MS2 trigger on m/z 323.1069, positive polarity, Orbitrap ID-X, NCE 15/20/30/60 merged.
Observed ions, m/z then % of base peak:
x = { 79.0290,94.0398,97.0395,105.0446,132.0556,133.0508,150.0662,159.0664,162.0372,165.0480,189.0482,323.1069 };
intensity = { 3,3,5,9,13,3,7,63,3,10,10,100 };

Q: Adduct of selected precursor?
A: [M+H]+
Q: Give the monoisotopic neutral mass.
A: 322.1001
Q: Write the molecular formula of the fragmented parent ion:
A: C16H15N6S+
Q: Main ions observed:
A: 189.0482 C10H9N2S+; 165.0480 C8H9N2S+; 159.0664 C8H7N4+; 132.0556 C7H6N3+; 105.0446 C6H5N2+
Q: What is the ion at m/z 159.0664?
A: C8H7N4+
Q: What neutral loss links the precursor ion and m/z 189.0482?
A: C6H6N4
Q: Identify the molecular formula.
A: C16H14N6S
Q: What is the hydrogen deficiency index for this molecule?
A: 13
Q: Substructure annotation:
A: aniline nitrogen, nitrile, benzene ring, thiazole
Q: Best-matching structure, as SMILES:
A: CN(c1nc2ccccc2s1)C1CN(c2nccnc2C#N)C1
